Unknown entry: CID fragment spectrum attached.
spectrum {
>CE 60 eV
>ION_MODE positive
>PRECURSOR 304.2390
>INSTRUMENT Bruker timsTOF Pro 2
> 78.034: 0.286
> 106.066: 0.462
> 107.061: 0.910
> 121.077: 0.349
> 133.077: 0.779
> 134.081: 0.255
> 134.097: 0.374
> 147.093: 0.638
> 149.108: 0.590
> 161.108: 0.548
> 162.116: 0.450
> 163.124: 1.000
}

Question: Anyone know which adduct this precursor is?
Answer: [M+H]+
Question: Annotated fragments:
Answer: 163.124 C10H15N2+; 133.077 C8H9N2+; 107.061 C6H7N2+
Question: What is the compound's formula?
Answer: C18H29N3O
Question: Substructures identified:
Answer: secondary amine; pyridine; pyrrolidine
Question: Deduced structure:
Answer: CC(C)C1OCCC1CNCc1ccc(N2CCCC2)nc1
Question: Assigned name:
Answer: {[(2R,3R)-2-(propan-2-yl)oxolan-3-yl]methyl}({[6-(pyrrolidin-1-yl)pyridin-3-yl]methyl})amine
